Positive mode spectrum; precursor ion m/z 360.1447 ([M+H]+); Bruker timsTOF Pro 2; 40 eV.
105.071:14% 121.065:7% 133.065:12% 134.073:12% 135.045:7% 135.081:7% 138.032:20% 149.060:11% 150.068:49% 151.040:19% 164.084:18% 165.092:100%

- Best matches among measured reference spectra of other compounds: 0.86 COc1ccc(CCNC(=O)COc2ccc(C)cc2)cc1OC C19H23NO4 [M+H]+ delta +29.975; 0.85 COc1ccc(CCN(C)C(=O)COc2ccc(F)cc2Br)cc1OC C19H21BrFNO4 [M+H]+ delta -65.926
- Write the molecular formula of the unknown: C19H21NO6
- Suggested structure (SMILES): COc1ccc(CCNC(=O)COc2ccc3c(c2)OCO3)cc1OC
